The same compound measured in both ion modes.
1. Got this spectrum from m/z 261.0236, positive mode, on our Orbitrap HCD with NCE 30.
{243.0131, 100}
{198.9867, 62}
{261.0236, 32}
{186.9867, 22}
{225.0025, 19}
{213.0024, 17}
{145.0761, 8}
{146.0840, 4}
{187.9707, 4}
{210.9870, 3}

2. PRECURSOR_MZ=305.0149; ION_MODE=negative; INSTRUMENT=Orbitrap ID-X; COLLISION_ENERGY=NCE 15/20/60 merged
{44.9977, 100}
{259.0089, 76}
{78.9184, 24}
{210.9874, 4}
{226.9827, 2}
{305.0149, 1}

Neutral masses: 260.0163 from 261.0236 as [M+H]+, 260.0167 from 305.0149 as [M+HCOO]-.
Question: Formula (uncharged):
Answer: C9H13BrN2O2
Question: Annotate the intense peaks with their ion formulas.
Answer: from the [M+H]+ precursor, 243.0131 C9H12BrN2O+, 225.0025 C9H10BrN2+, 213.0024 C8H10BrN2+, 198.9867 C7H8BrN2+, 186.9867 C6H8BrN2+
Question: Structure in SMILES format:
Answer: Cc1nc(NC(CO)CO)ccc1Br
